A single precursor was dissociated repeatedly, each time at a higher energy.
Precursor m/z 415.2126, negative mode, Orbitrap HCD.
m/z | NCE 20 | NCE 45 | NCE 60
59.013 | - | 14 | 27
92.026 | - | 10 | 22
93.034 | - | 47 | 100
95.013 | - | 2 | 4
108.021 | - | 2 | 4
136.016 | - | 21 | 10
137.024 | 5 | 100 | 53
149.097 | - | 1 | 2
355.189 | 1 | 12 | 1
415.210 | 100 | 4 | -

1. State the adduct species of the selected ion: [M-H]-
2. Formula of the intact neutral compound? C24H32O6
3. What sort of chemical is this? Lipids and lipid-like molecules > Prenol lipids > Sesquiterpenoids
4. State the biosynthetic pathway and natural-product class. Terpenoids / Sesquiterpenoids
5. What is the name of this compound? 8-Daucene-2,4,6-triol, O-(4-Hydroxybenzoyl), 2-Ac
6. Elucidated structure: CC(=O)OC1CC(O)(C(C)C)C2C(OC(=O)c3ccc(O)cc3)CC(C)=CCC12C
